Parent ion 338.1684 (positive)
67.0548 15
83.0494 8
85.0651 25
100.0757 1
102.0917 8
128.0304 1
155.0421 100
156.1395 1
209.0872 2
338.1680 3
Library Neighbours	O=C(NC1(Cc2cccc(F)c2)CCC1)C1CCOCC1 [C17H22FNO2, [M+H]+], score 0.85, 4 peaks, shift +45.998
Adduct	[M+H]+
Candidate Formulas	C17H21F2N3O2 (+2.8 ppm), C11H24ClN7O3 (-5.3 ppm), C19H28ClNS (-5.9 ppm), C14H28ClN3O2S (+6.1 ppm), C16H23N3O5 (-7.9 ppm); 35 CHNOPSFCl formulas within 10 ppm
Formula	C17H21F2N3O2
Precursor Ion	C17H22F2N3O2+
Smiles	CC(C)C(C(=O)NC1CCOCC1)n1cnc2cc(F)c(F)cc21
Instrument	Bruker timsTOF Pro 2
Collision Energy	40 eV
Ccs	182.6
